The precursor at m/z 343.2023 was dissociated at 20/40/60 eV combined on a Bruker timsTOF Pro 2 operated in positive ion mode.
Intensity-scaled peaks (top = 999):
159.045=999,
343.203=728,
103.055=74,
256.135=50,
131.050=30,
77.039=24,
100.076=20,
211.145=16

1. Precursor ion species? [M+H]+
2. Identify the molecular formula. C20H26N2O3
3. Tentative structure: Cc1oc2ccccc2c1C(=O)N1CCCC(CN2CCOCC2)C1
